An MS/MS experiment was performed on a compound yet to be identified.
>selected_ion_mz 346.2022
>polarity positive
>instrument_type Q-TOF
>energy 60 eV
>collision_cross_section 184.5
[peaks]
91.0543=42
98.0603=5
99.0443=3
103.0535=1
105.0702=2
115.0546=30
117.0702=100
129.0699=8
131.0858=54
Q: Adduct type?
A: [M+H]+
Q: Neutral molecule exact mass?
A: 345.1940
Q: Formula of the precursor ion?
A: C20H28NO4+
Q: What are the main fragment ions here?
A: 131.0858 C10H11+; 117.0702 C9H9+; 91.0543 C7H7+
Q: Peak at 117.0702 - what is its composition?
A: C9H9+
Q: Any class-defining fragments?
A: 91.0543 = benzyl/tropylium
Q: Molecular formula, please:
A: C20H27NO4
Q: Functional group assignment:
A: carboxylic acid, amide, benzene ring
Q: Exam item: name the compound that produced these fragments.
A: 4-({7,7-dimethyl-6,7,8,9-tetrahydro-5H-benzo[7]annulen-5-yl}carbamoyl)oxane-4-carboxylic acid
Q: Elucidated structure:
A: CC1(C)CCc2ccccc2C(NC(=O)C2(C(=O)O)CCOCC2)C1
